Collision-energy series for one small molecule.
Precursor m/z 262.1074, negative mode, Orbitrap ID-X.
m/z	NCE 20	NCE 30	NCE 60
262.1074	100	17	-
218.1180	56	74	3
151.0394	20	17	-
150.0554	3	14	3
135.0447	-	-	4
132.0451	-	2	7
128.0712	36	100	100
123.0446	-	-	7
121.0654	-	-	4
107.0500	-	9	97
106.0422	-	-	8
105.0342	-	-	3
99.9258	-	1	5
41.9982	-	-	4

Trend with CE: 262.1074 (C14H16NO4-) dominant early, 128.0712 (C6H10NO2-) dominant late.
Which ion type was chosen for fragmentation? [M-H]-
Based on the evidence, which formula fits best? C14H17NO4
Top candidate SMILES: Cc1ccc(O)c(C(=O)N2CCC(C(=O)O)CC2)c1
